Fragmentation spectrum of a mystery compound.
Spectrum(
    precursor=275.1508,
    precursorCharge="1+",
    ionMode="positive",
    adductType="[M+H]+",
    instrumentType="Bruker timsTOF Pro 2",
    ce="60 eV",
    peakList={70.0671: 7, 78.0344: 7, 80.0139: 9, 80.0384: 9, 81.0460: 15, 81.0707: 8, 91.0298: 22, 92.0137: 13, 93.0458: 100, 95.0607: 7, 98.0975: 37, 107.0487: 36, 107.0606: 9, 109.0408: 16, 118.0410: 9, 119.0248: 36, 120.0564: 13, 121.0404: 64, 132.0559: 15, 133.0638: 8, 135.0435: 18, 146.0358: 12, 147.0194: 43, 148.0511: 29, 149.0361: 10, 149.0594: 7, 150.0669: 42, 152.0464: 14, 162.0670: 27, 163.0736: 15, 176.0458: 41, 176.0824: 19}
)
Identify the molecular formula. C14H18N4O2
Which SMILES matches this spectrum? c1cc2ncc(C(=O)N3CCCCCC3)n2nc1OC
